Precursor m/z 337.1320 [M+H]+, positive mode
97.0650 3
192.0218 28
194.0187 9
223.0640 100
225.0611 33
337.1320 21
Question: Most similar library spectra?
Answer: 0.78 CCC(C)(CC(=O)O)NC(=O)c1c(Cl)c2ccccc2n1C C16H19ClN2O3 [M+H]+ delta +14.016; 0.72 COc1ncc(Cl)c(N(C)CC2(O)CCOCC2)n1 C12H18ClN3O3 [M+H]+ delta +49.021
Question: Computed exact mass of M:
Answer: 336.1241
Question: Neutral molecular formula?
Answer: C17H21ClN2O3
Question: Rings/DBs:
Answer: 8
Question: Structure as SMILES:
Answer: CN(Cc1coc(-c2cccc(Cl)c2)n1)C1(CO)CCOCC1
Question: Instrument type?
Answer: Bruker timsTOF Pro 2
Question: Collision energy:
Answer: 20 eV
Question: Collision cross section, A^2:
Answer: 181.5
